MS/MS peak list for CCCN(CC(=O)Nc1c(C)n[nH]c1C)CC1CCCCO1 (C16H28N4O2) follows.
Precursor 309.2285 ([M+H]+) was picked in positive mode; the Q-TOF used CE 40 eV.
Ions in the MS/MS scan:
170.1547 100 C10H20NO+
81.0699 16 C6H9+
86.0964 14 C5H12N+
142.1229 9 C8H16NO+
112.0871 9 C5H10N3+
124.0874 8 C6H10N3+
79.0546 8 C6H7+
99.0806 8 C6H11O+
72.0808 7 C4H10N+
97.0649 6 C6H9O+
128.1074 5 C7H14NO+
74.0964 3 C4H12N+
110.0966 3 C7H12N+
114.1282 3 C7H16N+
95.0606 2 C5H7N2+
69.0700 2 C5H9+
